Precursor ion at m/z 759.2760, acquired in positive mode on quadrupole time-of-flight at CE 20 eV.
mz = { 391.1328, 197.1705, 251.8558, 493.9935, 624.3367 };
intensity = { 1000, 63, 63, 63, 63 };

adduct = [2M+Na]+
formula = C20H18F2N4O
